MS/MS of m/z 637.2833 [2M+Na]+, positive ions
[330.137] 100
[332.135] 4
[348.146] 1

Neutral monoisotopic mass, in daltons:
307.1467
What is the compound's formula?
C14H21N5OS
Which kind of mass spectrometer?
Bruker timsTOF Pro 2
Which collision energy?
40 eV
CCS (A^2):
262.9
